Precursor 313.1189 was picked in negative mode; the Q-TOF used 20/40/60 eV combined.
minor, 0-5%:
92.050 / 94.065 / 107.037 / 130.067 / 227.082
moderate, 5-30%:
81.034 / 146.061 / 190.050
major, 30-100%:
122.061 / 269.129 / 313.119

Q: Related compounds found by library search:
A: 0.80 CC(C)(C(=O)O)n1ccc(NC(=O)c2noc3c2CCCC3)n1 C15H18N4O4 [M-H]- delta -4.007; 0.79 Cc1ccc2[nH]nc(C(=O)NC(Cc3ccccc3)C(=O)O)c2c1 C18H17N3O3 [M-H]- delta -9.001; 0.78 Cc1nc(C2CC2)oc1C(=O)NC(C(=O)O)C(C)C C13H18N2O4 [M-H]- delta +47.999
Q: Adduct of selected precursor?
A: [M-H]-
Q: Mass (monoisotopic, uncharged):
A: 314.1267
Q: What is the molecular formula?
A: C17H18N2O4
Q: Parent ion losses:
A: CO2 (carbon dioxide) to 269.129
Q: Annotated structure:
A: Cc1cc(C)c(C(=O)O)cc1NC(=O)c1oc(C2CC2)nc1C
